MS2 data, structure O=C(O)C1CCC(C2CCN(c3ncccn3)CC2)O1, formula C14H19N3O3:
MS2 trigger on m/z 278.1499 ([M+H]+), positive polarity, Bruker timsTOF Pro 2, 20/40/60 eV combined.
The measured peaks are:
79.0299 [0.093] [C4H3N2+]  81.0456 [0.049] [C4H5N2+]  91.0551 [0.020] [C7H7+]  96.0565 [0.025] [C4H6N3+]  108.0563 [0.639] [C5H6N3+]  122.0720 [0.141] [C6H8N3+]  134.0719 [0.063] [C7H8N3+]  160.0874 [0.021] [C9H10N3+]  232.1451 [0.077] [C13H18N3O+]  278.1513 [1.000] [C14H20N3O3+]
